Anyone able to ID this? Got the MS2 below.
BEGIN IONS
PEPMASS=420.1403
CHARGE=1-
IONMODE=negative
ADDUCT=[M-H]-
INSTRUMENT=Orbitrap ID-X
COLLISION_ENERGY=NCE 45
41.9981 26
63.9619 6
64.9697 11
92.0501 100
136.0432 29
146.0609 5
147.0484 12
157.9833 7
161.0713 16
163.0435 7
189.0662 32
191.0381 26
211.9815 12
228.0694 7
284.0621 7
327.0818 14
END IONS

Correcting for [M-H]-, the parent compound comes out at 420.1403 + 1.0073 = 421.1476 Da.
How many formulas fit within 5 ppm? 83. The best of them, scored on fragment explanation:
C13H24FN9O2S2 -0.6 ppm, 94%
C20H24FN3O4S +1.0 ppm, 98%
C16H29ClN5O2PS +1.8 ppm, 96%
Since C20H24FN3O4S explains more fragment intensity than any rival, it was chosen (+1.0 ppm, RDBE 10).
Interpreting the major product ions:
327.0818 C14H16FN2O4S-, loss of C6H7N
189.0662 C10H9N2O2-, loss of C10H14FNO2S
161.0713 C9H9N2O-, loss of C11H14FNO3S
136.0432 C4H10NO2S-, loss of C16H13FN2O2
92.0501 C6H6N-, loss of C14H17FN2O4S
64.9697 HO2S-, loss of C20H22FN3O2
41.9981 CNO-, loss of C19H23FN2O3S; cyanate
Fragments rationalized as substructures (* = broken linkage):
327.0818 *C(=O)C(C)NC(=O)c1ccc(F)c(S(=O)(=O)N(CC)CC)c1
189.0662 *C(=O)NC(C)C(=O)Nc1ccccc1
161.0713 *NC(C)C(=O)Nc1ccccc1
136.0432 *S(=O)(=O)N(CC)CC
Final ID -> CCN(CC)S(=O)(=O)c1cc(C(=O)NC(C)C(=O)Nc2ccccc2)ccc1F | C20H24FN3O4S
